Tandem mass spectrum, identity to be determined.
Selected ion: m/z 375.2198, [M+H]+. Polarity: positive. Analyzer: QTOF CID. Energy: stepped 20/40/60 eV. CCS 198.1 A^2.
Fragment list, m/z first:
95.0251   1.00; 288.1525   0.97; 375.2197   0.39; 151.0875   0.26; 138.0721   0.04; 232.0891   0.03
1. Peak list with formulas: 288.1525 C16H19FN3O+, 232.0891 C12H11FN3O+, 138.0721 C8H9FN+
2. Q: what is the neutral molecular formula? C20H27FN4O2
3. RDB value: 9
4. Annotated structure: N(CC(c1cccc(F)c1)N1CCOCC1)C(=O)c1cnn(C(C)(C)C)c1
